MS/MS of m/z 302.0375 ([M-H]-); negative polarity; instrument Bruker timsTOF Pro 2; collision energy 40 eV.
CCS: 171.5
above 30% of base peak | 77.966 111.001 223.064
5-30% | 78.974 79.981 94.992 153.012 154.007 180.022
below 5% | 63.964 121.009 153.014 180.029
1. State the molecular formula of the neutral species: C11H14ClN3O3S
2. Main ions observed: 223.064 C11H12ClN2O-, 180.022 C9H7ClNO-, 111.001 C6H4Cl-, 78.974 HNO2S-, 77.966 NO2S-
3. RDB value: 6
4. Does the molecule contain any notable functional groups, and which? amide, sulfonamide, benzene ring, piperazine, aryl chloride
5. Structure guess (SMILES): NS(=O)(=O)N1CCN(C(=O)c2ccc(Cl)cc2)CC1
